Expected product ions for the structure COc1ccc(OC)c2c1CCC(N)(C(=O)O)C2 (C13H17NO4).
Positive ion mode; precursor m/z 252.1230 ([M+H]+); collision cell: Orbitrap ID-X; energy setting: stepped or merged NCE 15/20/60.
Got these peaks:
ms2 = {128.0619: 41, 129.0697: 49, 131.0490: 47, 143.0490: 39, 144.0568: 86, 145.0646: 62, 158.0724: 228, 159.0439: 197, 159.0803: 78, 174.0675: 522, 175.0991: 59, 189.0908: 999, 191.1064: 80, 206.1175: 556, 235.0964: 545, 252.1231: 361}
